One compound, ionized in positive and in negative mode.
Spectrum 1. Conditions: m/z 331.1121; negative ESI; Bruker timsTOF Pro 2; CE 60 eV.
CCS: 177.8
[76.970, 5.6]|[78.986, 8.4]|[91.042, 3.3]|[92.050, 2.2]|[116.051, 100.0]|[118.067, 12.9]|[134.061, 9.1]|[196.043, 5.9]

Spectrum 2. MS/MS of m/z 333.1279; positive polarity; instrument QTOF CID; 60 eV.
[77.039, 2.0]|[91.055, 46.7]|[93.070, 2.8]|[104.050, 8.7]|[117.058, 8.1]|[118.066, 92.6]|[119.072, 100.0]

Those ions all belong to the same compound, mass 332.1194 from 331.1121 as [M-H]-, 332.1206 from 333.1279 as [M+H]+.
{"formula": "C17H20N2O3S", "fragments": "from the [M-H]- precursor, 196.043 C9H10NO2S-, 134.061 C8H8NO-, 118.067 C8H8N-, 116.051 C8H6N-, 78.986 CH3O2S-", "smiles": "Cc1cccc(C(=O)NC(C)c2ccccc2NS(C)(=O)=O)c1", "name": "N-[1-(2-methanesulfonamidophenyl)ethyl]-3-methylbenzamide"}
